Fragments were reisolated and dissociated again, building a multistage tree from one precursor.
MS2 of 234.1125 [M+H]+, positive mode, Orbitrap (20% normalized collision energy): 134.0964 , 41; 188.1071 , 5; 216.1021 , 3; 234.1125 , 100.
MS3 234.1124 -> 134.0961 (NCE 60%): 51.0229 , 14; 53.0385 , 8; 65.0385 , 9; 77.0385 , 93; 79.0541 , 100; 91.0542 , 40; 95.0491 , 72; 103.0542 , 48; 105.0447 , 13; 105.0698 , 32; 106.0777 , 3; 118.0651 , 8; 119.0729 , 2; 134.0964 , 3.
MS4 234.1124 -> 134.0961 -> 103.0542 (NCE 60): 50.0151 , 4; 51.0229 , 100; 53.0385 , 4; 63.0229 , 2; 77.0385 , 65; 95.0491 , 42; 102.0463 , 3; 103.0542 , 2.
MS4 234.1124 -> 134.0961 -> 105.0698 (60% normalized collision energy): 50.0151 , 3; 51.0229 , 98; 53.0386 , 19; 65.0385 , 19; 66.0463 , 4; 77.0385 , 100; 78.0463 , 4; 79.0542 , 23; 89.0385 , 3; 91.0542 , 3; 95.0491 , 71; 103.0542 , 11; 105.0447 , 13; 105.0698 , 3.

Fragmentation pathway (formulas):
C13H16NO3+ -(C4H4O3)-> C9H12N+ -(CH5N)-> C8H7+
C13H16NO3+ -(C4H4O3)-> C9H12N+ -(CH3N)-> C8H9+
Formula	C13H15NO3
Smiles	Cc1cccc(N2CC(C(=O)O)CC2=O)c1C
